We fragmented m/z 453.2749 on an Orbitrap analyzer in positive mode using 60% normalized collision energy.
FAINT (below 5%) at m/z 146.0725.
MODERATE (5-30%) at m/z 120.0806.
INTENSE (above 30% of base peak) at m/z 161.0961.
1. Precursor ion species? [M+H]+
2. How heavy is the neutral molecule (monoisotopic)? 452.2675
3. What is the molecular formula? C27H36N2O4
4. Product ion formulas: 161.0961 C11H13O+, 120.0806 C8H10N+
5. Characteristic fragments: 120.0806 = phenylalanine immonium
6. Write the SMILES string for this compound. c1(C(C)(C)C)ccc(C(=O)NC(CC(C)C)C(=O)NC(Cc2ccccc2)C(=O)OC)cc1
